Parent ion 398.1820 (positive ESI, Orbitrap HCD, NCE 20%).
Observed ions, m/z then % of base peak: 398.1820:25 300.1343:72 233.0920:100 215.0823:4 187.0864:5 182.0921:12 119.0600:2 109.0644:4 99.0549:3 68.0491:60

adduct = [M+H]+
neutral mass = 397.1750
formula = C20H23N5O4
rdbe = 12
groups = amide, lactam, alcohol, benzene ring, pyrrolidine
smiles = CCc1nnc(C2CC(O)CN2C(=O)C2=NN(c3cccc(C)c3)C(=O)CC2)o1
